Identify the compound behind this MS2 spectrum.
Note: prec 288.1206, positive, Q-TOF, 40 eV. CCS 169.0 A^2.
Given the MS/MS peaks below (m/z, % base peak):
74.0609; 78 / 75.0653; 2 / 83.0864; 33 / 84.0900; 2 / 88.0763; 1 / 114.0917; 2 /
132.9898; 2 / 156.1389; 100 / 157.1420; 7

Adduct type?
[M+H]+
Which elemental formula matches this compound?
C12H21N3OS2
Substructure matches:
alcohol, tertiary amine, thioether
Structure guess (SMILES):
CSc1nnc(CN(CCO)C2CCCCC2)s1
